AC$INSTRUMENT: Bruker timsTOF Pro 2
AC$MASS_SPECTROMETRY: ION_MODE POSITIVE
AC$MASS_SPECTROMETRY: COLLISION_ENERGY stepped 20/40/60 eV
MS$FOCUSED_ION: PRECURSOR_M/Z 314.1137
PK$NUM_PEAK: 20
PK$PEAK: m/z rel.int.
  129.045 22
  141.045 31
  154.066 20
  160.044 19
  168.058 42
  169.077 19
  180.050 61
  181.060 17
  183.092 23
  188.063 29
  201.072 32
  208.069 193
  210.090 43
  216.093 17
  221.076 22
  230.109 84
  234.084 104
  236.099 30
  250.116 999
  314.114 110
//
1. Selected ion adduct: [M+H]+
2. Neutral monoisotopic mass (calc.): 313.1060
3. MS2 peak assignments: 250.116 C13H14F2N3+, 234.084 C12H10F2N3+, 230.109 C13H13FN3+, 208.069 C10H8F2N3+
4. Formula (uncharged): C14H17F2N3OS
5. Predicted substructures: benzene ring; pyrimidine
6. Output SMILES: FC(F)c1nc(N(C)C(C)CS(C)=O)c2ccccc2n1
